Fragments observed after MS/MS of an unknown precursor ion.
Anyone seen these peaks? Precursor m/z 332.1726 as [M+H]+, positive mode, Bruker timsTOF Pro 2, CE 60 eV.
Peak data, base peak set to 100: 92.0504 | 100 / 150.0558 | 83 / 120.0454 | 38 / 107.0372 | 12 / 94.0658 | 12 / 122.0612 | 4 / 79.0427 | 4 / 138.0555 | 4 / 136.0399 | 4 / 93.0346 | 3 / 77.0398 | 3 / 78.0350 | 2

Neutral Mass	331.1644
Precursor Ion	C16H22N5O3+
Fragments	150.0558 C8H8NO2+, 120.0454 C7H6NO+, 92.0504 C6H6N+
Formula	C16H21N5O3
Smiles	COc1nc(C)ccc1C(=O)N1CCN(Cc2noc(C)n2)CC1
